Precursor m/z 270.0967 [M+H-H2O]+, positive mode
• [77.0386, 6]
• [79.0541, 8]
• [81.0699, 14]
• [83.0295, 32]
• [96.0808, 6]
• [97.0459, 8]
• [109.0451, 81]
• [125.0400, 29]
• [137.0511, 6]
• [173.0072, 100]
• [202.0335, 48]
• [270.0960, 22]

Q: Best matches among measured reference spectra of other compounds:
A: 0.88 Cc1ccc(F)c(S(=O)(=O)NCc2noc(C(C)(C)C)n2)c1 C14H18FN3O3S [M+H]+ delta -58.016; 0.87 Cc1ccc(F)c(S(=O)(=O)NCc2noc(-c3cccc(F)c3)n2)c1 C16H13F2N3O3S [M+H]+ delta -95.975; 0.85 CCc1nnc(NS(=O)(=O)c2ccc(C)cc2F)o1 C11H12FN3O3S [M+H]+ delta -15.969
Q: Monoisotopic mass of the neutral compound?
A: 287.0991
Q: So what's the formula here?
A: C13H18FNO3S
Q: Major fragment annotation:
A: 202.0335 C8H9FNO2S+, 173.0072 C7H6FO2S+, 109.0451 C7H6F+
Q: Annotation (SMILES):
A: C1CCOC1CCNS(=O)(=O)c1ccc(C)cc1F
Q: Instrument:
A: Bruker timsTOF Pro 2
Q: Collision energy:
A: stepped 20/40/60 eV
Q: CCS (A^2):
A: 151.9
